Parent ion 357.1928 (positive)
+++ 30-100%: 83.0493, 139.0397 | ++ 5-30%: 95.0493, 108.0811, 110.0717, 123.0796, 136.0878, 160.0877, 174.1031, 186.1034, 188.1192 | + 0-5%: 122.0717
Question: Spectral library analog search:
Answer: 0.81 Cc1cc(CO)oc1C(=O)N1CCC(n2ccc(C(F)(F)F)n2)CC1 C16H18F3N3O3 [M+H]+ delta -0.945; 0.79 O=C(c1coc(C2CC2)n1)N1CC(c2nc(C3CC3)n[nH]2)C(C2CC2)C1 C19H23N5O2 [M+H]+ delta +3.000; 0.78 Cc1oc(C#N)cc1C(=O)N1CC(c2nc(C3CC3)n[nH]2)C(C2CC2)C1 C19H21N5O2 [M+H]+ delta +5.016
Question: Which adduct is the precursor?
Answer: [M+H]+
Question: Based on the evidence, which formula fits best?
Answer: C19H24N4O3
Question: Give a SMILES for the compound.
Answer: Cc1cc(CO)oc1C(=O)N1CC(c2nc(C3CC3)n[nH]2)C(C2CC2)C1
Question: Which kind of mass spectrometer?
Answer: Bruker timsTOF Pro 2
Question: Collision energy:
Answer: 60 eV
Question: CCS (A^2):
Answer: 187.5
